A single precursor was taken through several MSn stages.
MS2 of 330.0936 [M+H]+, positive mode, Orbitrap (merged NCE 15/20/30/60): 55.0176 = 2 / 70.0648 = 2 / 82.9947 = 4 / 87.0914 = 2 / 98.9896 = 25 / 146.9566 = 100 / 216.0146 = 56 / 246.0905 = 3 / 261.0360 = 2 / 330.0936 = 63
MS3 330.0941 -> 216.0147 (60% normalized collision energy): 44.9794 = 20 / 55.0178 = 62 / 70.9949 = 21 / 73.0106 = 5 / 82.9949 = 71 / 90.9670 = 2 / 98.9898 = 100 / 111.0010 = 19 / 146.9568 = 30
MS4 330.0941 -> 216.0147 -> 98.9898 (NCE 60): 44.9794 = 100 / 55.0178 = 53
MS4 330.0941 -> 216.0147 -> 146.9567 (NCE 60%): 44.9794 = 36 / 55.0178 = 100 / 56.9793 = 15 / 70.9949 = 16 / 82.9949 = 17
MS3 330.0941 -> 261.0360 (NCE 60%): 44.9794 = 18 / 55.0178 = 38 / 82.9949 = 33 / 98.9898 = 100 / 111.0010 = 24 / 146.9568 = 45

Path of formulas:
C13H20N3O3S2+ -(C5H10N2O)-> C8H10NO2S2+ -(C4H7N)-> C4H3O2S2+
C13H20N3O3S2+ -(C4H7N)-> C9H13N2O3S2+
formula	C13H19N3O3S2
smiles	S(=O)(=O)(c1cccs1)N1CCCC1C(=O)N1CCNCC1
